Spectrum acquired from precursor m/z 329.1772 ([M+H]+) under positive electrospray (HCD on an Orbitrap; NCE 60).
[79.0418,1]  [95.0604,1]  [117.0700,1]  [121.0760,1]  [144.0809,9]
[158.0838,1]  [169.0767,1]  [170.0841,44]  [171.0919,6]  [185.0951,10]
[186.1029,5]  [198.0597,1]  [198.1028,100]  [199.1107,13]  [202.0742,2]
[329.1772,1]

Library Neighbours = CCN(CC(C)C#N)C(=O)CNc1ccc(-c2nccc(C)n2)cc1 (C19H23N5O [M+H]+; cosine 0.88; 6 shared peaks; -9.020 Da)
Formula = C21H20N4
Name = Serdemetan
Smiles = c1ccc2c(CCNc3ccc(Nc4ccncc4)cc3)c[nH]c2c1
